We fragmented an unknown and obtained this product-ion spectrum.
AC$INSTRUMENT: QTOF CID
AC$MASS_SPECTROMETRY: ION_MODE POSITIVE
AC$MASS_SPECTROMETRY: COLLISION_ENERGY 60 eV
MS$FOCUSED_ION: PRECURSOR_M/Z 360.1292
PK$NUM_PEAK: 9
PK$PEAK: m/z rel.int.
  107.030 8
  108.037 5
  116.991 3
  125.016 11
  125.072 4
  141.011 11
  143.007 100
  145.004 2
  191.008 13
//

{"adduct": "[M+H]+", "formula": "C16H20ClF2N3O2", "smiles": "C1CC(N2CCNC2=O)CCN1Cc1cc(Cl)ccc1OC(F)F"}
